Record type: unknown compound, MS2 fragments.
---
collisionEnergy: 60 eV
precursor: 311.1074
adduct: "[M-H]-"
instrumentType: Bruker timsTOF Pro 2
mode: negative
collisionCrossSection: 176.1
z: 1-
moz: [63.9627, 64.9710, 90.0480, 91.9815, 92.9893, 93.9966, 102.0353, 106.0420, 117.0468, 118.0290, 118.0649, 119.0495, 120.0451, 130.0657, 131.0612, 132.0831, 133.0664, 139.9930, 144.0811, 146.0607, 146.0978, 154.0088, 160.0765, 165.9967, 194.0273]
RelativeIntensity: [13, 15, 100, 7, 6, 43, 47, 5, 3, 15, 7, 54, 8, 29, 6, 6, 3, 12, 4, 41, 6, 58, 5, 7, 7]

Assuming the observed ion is [M-H]-, M is 311.1074 + 1.0073 = 312.1147 Da.
A 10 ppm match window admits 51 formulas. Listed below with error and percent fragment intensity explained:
C14H20N2O4S +1.0 ppm, 99%
C13H18FN4O2P -1.5 ppm, 83%
C15H13FN6O +3.8 ppm, 80%
C8H21N6O3PS +4.3 ppm, 85%
The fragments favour C14H20N2O4S (+1.0 ppm; RDBE 6).
Fragment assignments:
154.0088 C7H6O2S-, loss of C7H13N2O2
146.0607 C9H8NO-, loss of C5H11NO3S
102.0353 C7H4N-, loss of C7H15NO4S
93.9966 CH4NO2S-, loss of C13H15NO2
90.0480 C7H6-, loss of C7H13N2O4S
Bond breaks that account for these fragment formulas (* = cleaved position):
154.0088 *Cc1ccc(S(*)(=O)=O)cc1
93.9966 *S(=O)(=O)NC
90.0480 *Cc1ccc(*)cc1
Note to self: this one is CNS(=O)(=O)c1ccc(CN2CCCC2(C)C(=O)O)cc1, C14H20N2O4S.
